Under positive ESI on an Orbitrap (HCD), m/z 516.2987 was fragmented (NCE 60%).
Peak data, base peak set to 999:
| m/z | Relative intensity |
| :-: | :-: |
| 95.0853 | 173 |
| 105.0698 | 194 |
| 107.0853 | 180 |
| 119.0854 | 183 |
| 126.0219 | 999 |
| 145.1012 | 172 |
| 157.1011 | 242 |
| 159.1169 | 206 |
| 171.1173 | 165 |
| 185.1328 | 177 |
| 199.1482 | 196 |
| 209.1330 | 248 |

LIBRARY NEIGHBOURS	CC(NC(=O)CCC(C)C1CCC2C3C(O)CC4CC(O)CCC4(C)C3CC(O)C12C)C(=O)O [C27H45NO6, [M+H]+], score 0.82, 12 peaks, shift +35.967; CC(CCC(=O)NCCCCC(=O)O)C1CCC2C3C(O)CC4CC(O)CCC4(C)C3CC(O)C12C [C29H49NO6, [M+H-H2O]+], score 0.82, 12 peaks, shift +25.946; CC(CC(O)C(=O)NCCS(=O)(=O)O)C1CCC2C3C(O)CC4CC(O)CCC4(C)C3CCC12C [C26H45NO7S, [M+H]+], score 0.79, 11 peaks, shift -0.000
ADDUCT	[M+H]+
CANDIDATE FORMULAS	C26H45NO7S (-0.5 ppm), C27H41N5O3S (-3.1 ppm), C22H44F3N5OS2 (-4.9 ppm); 73 CHNOPSFCl formulas within 5 ppm
FORMULA	C26H45NO7S
CLASS	Lipids and lipid-like molecules / Steroids and steroid derivatives
NP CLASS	Terpenoids / Steroids / Cholane steroids
GROUPS	amide, alcohol, sulfonic acid, steroid-type tetracycle
SMILES	CC(CCC(=O)NCCS(=O)(=O)O)C1CCC2C3C(O)CC4CC(O)CCC4(C)C3CC(O)C12C
